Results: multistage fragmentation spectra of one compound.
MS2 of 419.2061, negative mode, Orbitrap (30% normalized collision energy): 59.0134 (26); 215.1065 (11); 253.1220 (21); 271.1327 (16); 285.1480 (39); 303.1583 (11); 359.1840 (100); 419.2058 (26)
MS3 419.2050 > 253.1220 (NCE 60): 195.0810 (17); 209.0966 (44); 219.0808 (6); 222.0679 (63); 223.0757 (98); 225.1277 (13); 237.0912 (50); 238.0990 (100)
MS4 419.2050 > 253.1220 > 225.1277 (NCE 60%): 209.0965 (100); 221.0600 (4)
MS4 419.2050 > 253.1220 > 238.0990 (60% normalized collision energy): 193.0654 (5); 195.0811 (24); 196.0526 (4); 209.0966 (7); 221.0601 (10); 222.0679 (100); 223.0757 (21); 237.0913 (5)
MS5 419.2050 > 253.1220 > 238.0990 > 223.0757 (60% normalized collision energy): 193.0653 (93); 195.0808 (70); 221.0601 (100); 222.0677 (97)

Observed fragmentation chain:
C23H31O7- -(C6H14O5)-> C17H17O2- -(CO)-> C16H17O-
C23H31O7- -(C6H14O5)-> C17H17O2- -(CH3)-> C16H14O2- -(CH3)-> C15H11O2-
Selected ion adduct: [M-H]-. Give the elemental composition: C23H32O7. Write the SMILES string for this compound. COC(=O)C1(C)CCC(O)C2(C)c3c(O)cc(C(C)C)cc3C(O)C(OC(C)=O)C12.
